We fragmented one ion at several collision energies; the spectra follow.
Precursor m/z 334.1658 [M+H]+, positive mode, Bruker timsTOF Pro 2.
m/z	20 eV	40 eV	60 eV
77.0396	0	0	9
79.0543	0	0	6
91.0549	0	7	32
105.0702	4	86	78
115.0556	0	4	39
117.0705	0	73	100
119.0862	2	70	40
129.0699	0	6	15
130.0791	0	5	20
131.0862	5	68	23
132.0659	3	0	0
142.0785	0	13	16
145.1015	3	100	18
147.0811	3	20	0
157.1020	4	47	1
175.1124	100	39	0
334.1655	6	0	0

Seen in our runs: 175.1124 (C12H15O+) tops the low-energy scan, 117.0705 (C9H9+) tops the high-energy scan.
1. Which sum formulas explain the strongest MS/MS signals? 175.1124 C12H15O+, 157.1020 C12H13+, 147.0811 C10H11O+, 145.1015 C11H13+, 142.0785 C11H10+, 131.0862 C10H11+, 130.0791 C10H10+, 129.0699 C10H9+
2. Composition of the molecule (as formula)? C18H23NO5
3. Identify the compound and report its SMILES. Cc1ccc(C2(C(=O)N3CCOC(C(=O)O)C3)CCOCC2)cc1
